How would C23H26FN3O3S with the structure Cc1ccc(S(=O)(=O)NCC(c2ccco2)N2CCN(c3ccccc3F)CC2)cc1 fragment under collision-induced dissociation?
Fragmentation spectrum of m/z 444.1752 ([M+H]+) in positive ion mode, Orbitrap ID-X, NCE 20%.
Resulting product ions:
(108.044 10)
(109.052 43)
(124.039 3)
(155.016 6)
(179.098 3)
(181.113 56)
(264.069 100)
(273.140 9)
(444.175 24)
